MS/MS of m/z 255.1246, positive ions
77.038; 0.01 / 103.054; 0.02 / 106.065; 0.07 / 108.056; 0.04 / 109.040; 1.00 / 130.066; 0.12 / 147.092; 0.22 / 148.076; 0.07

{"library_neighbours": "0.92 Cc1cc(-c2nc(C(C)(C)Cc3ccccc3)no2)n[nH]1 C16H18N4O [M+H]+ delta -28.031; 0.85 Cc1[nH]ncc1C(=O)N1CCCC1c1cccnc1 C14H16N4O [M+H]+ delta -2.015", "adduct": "[M+H]+", "formula": "C14H14N4O", "fragments": "147.092 C9H11N2+", "smiles": "Cc1cc(-c2nc(CCc3ccccc3)no2)n[nH]1", "name": "5-(5-methyl-1H-pyrazol-3-yl)-3-(2-phenylethyl)-1,2,4-oxadiazole", "instrument": "Bruker timsTOF Pro 2", "collision_energy": "40 eV", "ccs": "157.2"}
